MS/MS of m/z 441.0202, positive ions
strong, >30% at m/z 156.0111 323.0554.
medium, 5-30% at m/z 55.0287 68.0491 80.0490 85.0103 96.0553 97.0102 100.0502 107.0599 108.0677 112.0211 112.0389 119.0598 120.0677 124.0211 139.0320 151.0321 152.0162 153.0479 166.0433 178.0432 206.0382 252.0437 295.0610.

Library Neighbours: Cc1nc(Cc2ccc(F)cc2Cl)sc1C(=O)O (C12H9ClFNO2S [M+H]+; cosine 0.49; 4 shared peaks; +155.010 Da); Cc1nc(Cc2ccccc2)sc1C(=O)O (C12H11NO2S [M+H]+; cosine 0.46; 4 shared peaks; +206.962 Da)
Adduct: [M+H]+
Formula: C13H12N8O4S3
Groups: carboxylic acid, amide, lactam, thioether
Name: Ceftezole
Smiles: O=C(Cn1cnnn1)NC1C(=O)N2C(C(=O)O)=C(CSc3nncs3)CSC12
Instrument: Orbitrap ID-X
Collision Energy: stepped or merged NCE 15/20/60
